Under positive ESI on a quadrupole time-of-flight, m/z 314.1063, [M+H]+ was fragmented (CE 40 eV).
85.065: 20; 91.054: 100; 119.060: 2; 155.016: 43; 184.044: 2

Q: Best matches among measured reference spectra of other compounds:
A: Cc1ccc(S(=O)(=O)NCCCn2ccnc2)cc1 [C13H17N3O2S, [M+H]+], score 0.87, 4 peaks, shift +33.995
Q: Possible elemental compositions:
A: C14H19NO5S (+2.0 ppm), C12H22ClFNO3P (-6.3 ppm), C11H23NO5S2 (-8.8 ppm); 44 CHNOPSFCl formulas within 10 ppm
Q: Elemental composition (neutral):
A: C14H19NO5S
Q: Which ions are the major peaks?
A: 155.016 C7H7O2S+; 91.054 C7H7+; 85.065 C5H9O+
Q: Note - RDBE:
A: 6
Q: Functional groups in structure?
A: ester; sulfonamide; benzene ring
Q: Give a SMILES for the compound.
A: C1COCC1COC(=O)CNS(=O)(=O)c1ccc(C)cc1
